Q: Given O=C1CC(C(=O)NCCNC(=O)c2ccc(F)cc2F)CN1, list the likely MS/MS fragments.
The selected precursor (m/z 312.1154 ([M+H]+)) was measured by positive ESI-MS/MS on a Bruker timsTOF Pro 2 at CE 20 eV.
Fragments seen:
pk 312.1167 100 <C14H16F2N3O3+>
pk 295.0909 7 <C14H13F2N2O3+>
pk 283.0900 79 <C13H13F2N2O3+>
pk 201.0843 8 <C9H11F2N2O+>
pk 184.0582 82 <C9H8F2NO+>
pk 183.0739 19 <C9H9F2N2+>
pk 155.0831 32
pk 154.0984 17
pk 141.0154 65 <C7H3F2O+>
pk 138.0561 7
pk 126.0571 15
pk 125.0720 13
